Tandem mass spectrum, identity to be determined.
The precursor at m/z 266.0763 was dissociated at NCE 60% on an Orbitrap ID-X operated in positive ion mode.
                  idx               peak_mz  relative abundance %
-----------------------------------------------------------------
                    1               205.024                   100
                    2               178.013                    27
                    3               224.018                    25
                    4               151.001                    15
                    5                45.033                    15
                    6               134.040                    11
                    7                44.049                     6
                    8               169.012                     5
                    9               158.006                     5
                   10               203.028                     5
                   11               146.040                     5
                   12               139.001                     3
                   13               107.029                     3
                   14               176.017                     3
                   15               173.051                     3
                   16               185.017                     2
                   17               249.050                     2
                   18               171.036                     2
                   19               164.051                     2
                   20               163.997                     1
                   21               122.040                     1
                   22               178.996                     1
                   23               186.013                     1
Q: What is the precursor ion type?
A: [M+H]+
Q: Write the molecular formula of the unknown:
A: C12H12FN3OS
Q: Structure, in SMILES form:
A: N(CCN)C(=O)c1ncsc1-c1cccc(F)c1
